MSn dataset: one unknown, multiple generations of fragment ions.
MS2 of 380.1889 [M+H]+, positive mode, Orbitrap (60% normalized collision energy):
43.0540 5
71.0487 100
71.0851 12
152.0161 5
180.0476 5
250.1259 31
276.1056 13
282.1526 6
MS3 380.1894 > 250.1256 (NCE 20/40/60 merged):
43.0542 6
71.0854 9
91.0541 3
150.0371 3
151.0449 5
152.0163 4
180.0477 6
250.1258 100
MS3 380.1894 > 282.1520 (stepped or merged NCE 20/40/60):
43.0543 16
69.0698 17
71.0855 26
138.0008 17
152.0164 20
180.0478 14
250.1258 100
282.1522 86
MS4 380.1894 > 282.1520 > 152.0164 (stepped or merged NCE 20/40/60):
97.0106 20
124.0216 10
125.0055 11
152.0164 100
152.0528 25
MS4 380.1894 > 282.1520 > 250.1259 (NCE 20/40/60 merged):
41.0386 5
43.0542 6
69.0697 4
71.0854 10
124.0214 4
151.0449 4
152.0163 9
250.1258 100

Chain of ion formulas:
C20H30NO4S+ -(C6H10O3)-> C14H20NOS+
C20H30NO4S+ -(C5H6O2)-> C15H24NO2S+ -(C8H18O)-> C7H6NOS+
C20H30NO4S+ -(C5H6O2)-> C15H24NO2S+ -(CH4O)-> C14H20NOS+
Which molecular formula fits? C20H29NO4S
What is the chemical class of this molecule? Thiophenes / Thiophene carboxylic acids and derivatives
What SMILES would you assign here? CCC(C)(C)C1CCc2c(sc(NC(=O)C3CCCO3)c2C(=O)OC)C1
